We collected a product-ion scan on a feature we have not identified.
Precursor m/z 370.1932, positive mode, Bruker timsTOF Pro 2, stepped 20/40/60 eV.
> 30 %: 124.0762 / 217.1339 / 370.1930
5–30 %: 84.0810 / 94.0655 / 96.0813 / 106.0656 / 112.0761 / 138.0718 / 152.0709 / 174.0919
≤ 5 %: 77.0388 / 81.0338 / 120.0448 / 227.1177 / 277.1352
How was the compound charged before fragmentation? [M+H]+. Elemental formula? C21H24FN3O2. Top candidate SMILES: Cc1ccc(F)cc1NC(=O)CN1CCC(C(=O)Nc2ccccc2)CC1.
